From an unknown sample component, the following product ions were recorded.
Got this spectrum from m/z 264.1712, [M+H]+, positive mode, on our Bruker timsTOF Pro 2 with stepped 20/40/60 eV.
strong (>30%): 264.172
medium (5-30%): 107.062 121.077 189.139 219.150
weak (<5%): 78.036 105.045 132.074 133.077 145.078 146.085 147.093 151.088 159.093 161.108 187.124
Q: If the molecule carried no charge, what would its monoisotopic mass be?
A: 263.1634
Q: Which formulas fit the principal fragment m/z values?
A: 219.150 C13H19N2O+; 189.139 C12H17N2+; 187.124 C12H15N2+; 121.077 C7H9N2+; 107.062 C6H7N2+
Q: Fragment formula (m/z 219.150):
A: C13H19N2O+
Q: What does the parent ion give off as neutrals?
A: CH3NO (formamide (or NH3 + CO)) to 219.150
Q: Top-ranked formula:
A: C14H21N3O2
Q: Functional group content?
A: amide; methoxy; aniline nitrogen; pyridine
Q: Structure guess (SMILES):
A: COCC1CCCN(c2ccnc(C(N)=O)c2)CC1
